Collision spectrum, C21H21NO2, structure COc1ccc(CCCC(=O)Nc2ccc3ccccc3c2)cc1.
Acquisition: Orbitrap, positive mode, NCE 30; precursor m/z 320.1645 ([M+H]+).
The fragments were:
[121.064 <7> [C8H9O+] 135.080 <3> [C9H11O+] 144.080 <100> [C10H10N+] 149.096 <3> [C10H13O+] 159.080 <15> [C11H11O+] 177.091 <82> [C11H13O2+] 212.107 <12> [C14H14NO+] 320.163 <3> [C21H22NO2+]]
